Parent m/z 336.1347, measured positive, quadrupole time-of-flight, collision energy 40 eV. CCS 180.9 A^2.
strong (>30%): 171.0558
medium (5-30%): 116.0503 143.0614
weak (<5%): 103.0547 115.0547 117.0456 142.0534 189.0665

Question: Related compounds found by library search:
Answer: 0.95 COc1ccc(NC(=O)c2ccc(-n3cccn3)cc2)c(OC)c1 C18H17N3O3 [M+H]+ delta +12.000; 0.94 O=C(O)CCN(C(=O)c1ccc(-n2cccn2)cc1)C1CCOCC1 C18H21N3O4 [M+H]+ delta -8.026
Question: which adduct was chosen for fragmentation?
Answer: [M+H]+
Question: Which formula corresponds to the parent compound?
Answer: C19H17N3O3
Question: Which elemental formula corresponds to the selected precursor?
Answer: C19H18N3O3+
Question: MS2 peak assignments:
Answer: 171.0558 C10H7N2O+; 143.0614 C9H7N2+; 116.0503 C8H6N+
Question: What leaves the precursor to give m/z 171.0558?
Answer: C9H11NO2
Question: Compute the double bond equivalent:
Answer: 13
Question: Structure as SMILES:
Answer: O=C(NCC(C(=O)O)c1ccccc1)c1ccc(-n2cccn2)cc1
